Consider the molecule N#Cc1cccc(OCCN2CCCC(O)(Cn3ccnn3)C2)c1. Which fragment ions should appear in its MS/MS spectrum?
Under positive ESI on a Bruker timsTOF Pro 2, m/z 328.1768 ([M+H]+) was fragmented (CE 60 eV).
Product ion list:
BEGIN PEAKS
	82.066   43 (C5H8N+)
	91.055   31 (C7H7+)
	94.065   100 (C6H8N+)
	95.073   78 (C6H9N+)
	96.081   32 (C6H10N+)
	102.034   42 (C7H4N+)
	108.081   46 (C7H10N+)
	110.096   69 (C7H12N+)
	116.050   49 (C8H6N+)
	118.066   36 (C8H8N+)
	122.097   32 (C8H12N+)
	146.061   38 (C9H8NO+)
END PEAKS
Ion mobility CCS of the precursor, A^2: 171.4
